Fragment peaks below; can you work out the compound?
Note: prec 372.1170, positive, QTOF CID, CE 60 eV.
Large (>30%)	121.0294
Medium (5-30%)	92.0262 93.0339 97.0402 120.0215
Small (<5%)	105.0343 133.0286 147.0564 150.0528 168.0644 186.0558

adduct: [M+H]+
neutral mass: 371.1093
precursor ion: C16H17F3N3O4+
fragments: 97.0402 C4H5N2O+; 93.0339 C6H5O+
formula: C16H16F3N3O4
rdbe: 9
groups: amide; alcohol; benzene ring; pyrrolidine; trifluoromethyl
name: 1-{2-[(5-methyl-1,2,4-oxadiazol-3-yl)methoxy]benzoyl}-3-(trifluoromethyl)pyrrolidin-3-ol
smiles: Cc1nc(COc2ccccc2C(=O)N2CCC(O)(C(F)(F)F)C2)no1
